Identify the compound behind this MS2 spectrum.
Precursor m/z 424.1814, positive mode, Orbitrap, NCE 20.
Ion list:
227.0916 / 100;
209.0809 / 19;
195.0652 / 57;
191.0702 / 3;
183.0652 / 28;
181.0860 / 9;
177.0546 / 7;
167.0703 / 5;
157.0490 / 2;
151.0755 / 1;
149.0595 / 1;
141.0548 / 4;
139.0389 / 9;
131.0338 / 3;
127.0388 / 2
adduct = [M+NH4]+
neutral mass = 406.1475
precursor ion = C17H30NO11+
formula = C17H26O11
class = Carbohydrates and carbohydrate conjugates
smiles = COC(=O)C1=COC(OC2OC(CO)C(O)C(O)C2O)C2C(C)OC(O)CC12
name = Morroniside
